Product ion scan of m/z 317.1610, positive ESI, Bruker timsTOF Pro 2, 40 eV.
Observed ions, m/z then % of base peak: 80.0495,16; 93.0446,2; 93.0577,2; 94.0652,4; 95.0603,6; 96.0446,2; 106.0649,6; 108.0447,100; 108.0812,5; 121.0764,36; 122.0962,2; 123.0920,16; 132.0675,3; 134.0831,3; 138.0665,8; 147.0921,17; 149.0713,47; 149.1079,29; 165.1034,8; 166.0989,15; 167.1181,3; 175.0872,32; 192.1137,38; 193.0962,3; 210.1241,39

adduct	[M+H]+
formula	C16H20N4O3
fragments	210.1241 C10H16N3O2+, 192.1137 C10H14N3O+, 175.0872 C10H11N2O+, 149.1079 C9H13N2+, 149.0713 C8H9N2O+, 147.0921 C9H11N2+, 121.0764 C7H9N2+, 108.0447 C6H6NO+
smiles	CC1Cc2c(nn(C)c2C(=O)NCc2ccc(O)nc2)C(C)O1
